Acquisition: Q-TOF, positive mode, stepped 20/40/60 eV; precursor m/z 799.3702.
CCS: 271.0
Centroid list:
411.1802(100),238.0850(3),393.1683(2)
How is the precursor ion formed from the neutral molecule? [2M+Na]+
Which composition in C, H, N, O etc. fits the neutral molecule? C23H24N4O2
Propose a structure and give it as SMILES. O=C(NCc1ccccc1-n1cccn1)C(c1ccccc1)N1CCCCC1=O
What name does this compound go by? 2-(2-oxopiperidin-1-yl)-2-phenyl-N-{[2-(1H-pyrazol-1-yl)phenyl]methyl}acetamide
